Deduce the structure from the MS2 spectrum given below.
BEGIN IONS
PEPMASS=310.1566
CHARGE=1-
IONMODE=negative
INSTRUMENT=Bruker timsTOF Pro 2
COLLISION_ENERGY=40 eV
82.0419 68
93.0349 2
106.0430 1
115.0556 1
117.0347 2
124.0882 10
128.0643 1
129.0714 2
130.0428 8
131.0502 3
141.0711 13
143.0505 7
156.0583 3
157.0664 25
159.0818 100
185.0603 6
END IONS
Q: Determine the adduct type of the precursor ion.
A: [M-H]-
Q: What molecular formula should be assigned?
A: C18H21N3O2
Q: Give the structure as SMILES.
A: c1cc(NC(=O)C2CC23CCOc2ccccc23)n(CCC)n1
